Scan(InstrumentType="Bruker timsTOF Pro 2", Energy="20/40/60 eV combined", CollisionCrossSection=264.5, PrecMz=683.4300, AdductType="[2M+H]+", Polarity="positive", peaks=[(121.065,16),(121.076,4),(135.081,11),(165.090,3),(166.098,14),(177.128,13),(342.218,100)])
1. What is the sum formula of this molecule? C20H27N3O2
2. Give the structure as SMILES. COc1ccccc1C(NC(=O)N(C)Cc1ccncc1)C(C)(C)C
